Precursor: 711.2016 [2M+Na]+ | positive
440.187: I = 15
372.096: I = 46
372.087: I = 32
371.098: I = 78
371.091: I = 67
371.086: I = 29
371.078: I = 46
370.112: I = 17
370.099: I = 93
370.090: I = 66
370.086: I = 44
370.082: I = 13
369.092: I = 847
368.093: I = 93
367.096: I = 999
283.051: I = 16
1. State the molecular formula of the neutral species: C16H22Cl2N2O2
2. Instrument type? Bruker timsTOF Pro 2
3. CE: 40 eV
4. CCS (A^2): 245.2
